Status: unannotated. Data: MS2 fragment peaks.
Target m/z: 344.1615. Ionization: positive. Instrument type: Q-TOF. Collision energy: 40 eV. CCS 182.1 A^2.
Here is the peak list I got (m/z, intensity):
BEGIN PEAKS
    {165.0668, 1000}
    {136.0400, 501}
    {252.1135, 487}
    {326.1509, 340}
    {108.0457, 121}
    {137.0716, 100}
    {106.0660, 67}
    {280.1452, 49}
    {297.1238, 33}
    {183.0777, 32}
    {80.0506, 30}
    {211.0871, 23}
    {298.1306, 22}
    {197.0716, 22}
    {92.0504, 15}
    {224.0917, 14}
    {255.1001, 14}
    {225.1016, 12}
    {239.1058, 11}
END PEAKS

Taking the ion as [M+H]+, the neutral mass is 344.1615 - 1.0073 = 343.1542 Da.
10 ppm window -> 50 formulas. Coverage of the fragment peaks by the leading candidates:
C11H21N9O2S +1.0 ppm, 98%
C18H21N3O4 +3.0 ppm, 100%
C16H18FN7O -4.3 ppm, 99%
C11H18FN9O3 +7.5 ppm, 100%
Tie-break: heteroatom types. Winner C18H21N3O4 (+3.0 ppm, RDBE 10); runner-up C11H18FN9O3 needs more element kinds.
Fragment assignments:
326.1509 C18H20N3O3+, loss of water (H2O)
297.1238 C17H17N2O3+, loss of CH5NO
280.1452 C17H18N3O+, loss of CH4O3
252.1135 C15H14N3O+, loss of C3H8O3
165.0668 C8H9N2O2+, loss of C10H13NO2
137.0716 C7H9N2O+, loss of C11H13NO3
136.0400 C7H6NO2+, loss of C11H16N2O2
108.0457 C6H6NO+, loss of C12H16N2O3
106.0660 C7H8N+, loss of C11H14N2O4
We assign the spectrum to 2-methyl-3-[4-(2,5,6-trimethyl-3-oxo-2,3-dihydropyridazine-4-amido)phenyl]propanoic acid, formula C18H21N3O4, SMILES Cc1nn(C)c(=O)c(C(=O)Nc2ccc(CC(C)C(=O)O)cc2)c1C.
Note: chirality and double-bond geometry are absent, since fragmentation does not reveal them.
